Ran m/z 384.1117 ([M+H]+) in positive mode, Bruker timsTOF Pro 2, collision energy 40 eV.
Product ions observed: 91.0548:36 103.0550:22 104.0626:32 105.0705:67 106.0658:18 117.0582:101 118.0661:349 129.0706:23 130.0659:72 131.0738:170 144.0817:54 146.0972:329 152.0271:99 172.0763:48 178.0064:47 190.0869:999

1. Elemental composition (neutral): C20H18ClN3O3
2. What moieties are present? amide; carbamate; benzene ring; indole; aryl chloride
3. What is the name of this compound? 5-chloro-N-{1-[3-(2-oxo-1,3-oxazolidin-3-yl)phenyl]ethyl}-1H-indole-2-carboxamide
4. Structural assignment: CC(NC(=O)c1cc2cc(Cl)ccc2[nH]1)c1cccc(N2CCOC2=O)c1
